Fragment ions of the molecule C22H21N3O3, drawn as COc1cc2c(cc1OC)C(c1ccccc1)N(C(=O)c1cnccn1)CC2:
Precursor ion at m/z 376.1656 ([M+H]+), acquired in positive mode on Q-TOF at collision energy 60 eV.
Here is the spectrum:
91.055 95
115.055 56
165.070 36
178.078 55
179.086 78
195.080 35
207.081 100
222.104 32
